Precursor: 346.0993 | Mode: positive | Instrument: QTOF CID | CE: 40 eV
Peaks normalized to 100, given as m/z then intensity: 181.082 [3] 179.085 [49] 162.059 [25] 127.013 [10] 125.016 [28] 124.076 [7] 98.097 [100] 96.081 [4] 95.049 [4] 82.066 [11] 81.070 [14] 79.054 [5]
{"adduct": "[M+H]+", "formula": "C14H20ClN3O3S", "smiles": "NS(=O)(=O)CC1CCN(C(=O)NCc2cccc(Cl)c2)CC1"}
